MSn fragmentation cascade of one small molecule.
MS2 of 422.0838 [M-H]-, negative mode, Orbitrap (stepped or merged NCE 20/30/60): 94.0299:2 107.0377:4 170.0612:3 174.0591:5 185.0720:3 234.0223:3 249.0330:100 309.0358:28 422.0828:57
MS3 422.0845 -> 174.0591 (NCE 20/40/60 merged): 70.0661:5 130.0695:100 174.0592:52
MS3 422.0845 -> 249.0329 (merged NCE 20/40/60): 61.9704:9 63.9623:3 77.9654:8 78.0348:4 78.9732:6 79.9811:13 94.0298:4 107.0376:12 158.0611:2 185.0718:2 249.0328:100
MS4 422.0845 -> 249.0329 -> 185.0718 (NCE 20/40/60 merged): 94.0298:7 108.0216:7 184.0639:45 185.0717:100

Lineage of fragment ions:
C18H20N3O5S2- -(C11H8N2O3S)-> C7H12NO2S-
C18H20N3O5S2- -(C7H11NO2S)-> C11H9N2O3S-
1. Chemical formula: C18H21N3O5S2
2. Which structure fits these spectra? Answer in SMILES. c1cc(S(=O)(=O)N2CCSC(C)(C)C2C(=O)NO)ccc1Oc1ccncc1
3. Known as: Prinomastat
